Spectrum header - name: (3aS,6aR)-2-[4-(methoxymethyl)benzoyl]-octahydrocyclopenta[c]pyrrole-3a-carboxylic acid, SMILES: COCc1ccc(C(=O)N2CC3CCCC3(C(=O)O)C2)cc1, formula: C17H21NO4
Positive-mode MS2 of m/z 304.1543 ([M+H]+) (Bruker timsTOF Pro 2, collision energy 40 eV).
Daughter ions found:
89.0391|0.33 "C7H5+"
121.0657|0.06 "C8H9O+"
149.0607|1.00 "C9H9O2+"
Collision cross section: 173.9
